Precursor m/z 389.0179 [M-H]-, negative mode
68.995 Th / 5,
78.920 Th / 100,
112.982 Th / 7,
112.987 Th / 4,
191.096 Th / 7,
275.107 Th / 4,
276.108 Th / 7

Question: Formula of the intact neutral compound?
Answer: C14H19BrN2O4S
Question: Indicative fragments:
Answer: 78.920 = bromide
Question: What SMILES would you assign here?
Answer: CN(C)C1CCCN(S(=O)(=O)c2cc(Br)cc(C(=O)O)c2)C1
Question: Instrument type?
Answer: Bruker timsTOF Pro 2
Question: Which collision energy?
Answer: 40 eV
Question: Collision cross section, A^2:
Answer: 180.5
